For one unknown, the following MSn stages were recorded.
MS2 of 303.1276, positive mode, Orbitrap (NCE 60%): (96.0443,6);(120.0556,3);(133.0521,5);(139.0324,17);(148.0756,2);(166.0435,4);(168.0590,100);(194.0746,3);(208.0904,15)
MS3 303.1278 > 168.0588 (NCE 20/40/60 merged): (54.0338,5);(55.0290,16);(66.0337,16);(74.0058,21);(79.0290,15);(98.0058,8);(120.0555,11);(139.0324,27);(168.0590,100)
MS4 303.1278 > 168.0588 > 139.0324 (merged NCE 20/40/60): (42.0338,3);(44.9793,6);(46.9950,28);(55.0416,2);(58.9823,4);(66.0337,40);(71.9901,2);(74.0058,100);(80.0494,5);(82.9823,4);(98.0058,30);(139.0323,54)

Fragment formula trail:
C15H19N4OS+ -(C8H9NO)-> C7H10N3S+ -(CH3N)-> C6H7N2S+
Adduct	[M+H]+
Formula	C15H18N4OS
Smiles	CSc1nc(C)cc(N2CC(COc3cccnc3)C2)n1
